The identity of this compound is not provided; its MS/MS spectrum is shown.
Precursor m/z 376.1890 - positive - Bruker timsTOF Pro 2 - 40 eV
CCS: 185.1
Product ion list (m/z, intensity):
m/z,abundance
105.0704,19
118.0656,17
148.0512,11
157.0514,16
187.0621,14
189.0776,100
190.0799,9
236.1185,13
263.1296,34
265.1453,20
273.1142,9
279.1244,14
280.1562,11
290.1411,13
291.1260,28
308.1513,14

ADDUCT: [M+H]+
FORMULA: C20H21N7O
SMILES: N(Cc1cccc(Cn2cccn2)c1)C(=O)c1cn(C)nc1-c1cnn(C)c1
NAME: 1,1'-dimethyl-N-({3-[(1H-pyrazol-1-yl)methyl]phenyl}methyl)-1H,1'H-[3,4'-bipyrazole]-4-carboxamide
